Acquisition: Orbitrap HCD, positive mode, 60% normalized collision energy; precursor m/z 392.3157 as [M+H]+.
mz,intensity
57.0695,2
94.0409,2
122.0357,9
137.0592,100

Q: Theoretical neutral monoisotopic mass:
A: 391.3086
Q: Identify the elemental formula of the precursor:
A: C24H42NO3+
Q: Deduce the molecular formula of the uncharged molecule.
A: C24H41NO3
Q: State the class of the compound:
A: Benzenoids / Phenols
Q: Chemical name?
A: Palvanil
Q: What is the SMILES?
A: CCCCCCCCCCCCCCCC(=O)NCc1ccc(O)c(OC)c1
